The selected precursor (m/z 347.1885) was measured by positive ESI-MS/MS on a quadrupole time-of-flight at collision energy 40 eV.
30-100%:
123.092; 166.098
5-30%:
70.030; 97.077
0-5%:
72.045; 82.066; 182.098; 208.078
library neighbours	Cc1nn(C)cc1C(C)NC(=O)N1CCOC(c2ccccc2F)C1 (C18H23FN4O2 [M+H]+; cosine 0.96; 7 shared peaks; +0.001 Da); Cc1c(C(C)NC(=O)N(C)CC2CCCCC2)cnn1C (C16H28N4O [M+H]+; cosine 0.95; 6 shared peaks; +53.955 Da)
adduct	[M+H]+
formula	C18H23FN4O2
precursor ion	C18H24FN4O2+
fragments	123.092 C7H11N2+, 97.077 C5H9N2+, 70.030 C3H4NO+
smiles	Cc1nn(C)cc1C(C)NC(=O)N1CCOC(c2cccc(F)c2)C1
